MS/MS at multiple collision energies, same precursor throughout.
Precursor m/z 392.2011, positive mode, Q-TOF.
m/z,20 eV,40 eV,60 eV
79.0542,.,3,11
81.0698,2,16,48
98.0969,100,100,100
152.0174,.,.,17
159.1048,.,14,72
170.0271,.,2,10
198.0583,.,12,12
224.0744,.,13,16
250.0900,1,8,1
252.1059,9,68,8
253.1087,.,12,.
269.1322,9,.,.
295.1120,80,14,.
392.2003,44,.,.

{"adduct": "[M+H]+", "fragments": "295.1120 C14H19N2O3S+, 252.1059 C13H18NO2S+, 224.0744 C11H14NO2S+, 198.0583 C9H12NO2S+, 159.1048 C11H13N+, 152.0174 C7H6NOS+, 98.0969 C6H12N+, 81.0698 C6H9+", "formula": "C20H29N3O3S", "smiles": "CCS(=O)(=O)c1ccc(N2CCC(NC(=O)NC34CCCC3C4)CC2)cc1"}
